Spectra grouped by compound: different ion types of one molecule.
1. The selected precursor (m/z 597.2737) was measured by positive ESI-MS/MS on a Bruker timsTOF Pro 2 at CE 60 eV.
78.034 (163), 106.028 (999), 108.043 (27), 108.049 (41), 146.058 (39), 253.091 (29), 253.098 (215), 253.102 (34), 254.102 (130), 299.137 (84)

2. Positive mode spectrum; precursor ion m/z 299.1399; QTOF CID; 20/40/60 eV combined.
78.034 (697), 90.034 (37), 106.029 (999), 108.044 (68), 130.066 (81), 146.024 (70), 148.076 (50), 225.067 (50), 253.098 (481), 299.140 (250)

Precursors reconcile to 298.1332 from 597.2737 as [2M+H]+; 298.1326 from 299.1399 as [M+H]+.
Provide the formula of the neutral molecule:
C17H18N2O3
Annotate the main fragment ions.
from the [M+H]+ precursor, 253.098 C15H13N2O2+; 130.066 C9H8N+; 108.044 C6H6NO+; 106.029 C6H4NO+; 78.034 C5H4N+
Inferred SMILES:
CCOC(=O)c1ccccc1N(CC)C(=O)c1cccnc1
